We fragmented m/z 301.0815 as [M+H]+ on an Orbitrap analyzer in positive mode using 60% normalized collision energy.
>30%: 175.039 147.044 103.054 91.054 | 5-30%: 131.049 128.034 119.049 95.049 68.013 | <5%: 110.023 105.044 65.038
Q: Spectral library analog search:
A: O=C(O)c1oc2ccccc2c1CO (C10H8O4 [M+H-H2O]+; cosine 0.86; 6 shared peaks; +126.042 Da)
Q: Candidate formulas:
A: C12H16ClF3O3 (+0.7 ppm), C15H12N2O5 (-1.3 ppm), C9H13N6O4P (+2.1 ppm), C21H10F2 (-2.8 ppm), C9H21N2O3PS2 (+3.7 ppm); 23 CHNOPSFCl formulas within 5 ppm
Q: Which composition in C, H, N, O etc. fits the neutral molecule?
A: C15H12N2O5
Q: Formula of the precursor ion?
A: C15H13N2O5+
Q: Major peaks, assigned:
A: 175.039 C10H7O3+, 147.044 C9H7O2+, 119.049 C8H7O+, 103.054 C8H7+, 91.054 C7H7+
Q: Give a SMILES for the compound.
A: Cc1ocnc1C(=O)NCc1c(C(=O)O)oc2ccccc12
